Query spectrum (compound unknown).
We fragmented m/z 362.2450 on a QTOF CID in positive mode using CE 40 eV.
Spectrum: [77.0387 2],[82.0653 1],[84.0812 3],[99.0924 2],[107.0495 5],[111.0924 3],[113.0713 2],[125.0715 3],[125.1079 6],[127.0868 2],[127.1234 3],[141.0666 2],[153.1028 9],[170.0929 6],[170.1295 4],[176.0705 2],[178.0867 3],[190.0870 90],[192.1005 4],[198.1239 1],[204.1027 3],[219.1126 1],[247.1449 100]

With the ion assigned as [M+H]+, the free molecule has mass 362.2450 - 1.0073 = 361.2377.
10 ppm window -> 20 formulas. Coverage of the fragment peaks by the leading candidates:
C20H31N3O3 +3.3 ppm, 98%
C10H29F2N9O3 +4.4 ppm, 75%
C15H32ClN7O +5.6 ppm, 92%
C14H32N7O2P +6.1 ppm, 23%
C13H28FN9O2 +7.5 ppm, 61%
Fragments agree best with C20H31N3O3, which has 7 rings plus double bonds and a +3.3 ppm error.
Fragment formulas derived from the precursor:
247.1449 C14H19N2O2+, loss of C6H13NO
204.1027 C12H14NO2+, loss of C8H18N2O
190.0870 C11H12NO2+, loss of C9H20N2O
170.1295 C8H16N3O+, loss of C12H16O2
153.1028 C8H13N2O+, loss of C12H19NO2
127.1234 C7H15N2+, loss of C13H17NO3
125.1079 C7H13N2+, loss of C13H19NO3
107.0495 C7H7O+, loss of C13H25N3O2
84.0812 C5H10N+, loss of C15H22N2O3
Record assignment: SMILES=CCC(C)(C)NC(=O)C(C)N1CCCN(C(=O)Oc2ccccc2)CC1; formula=C20H31N3O3
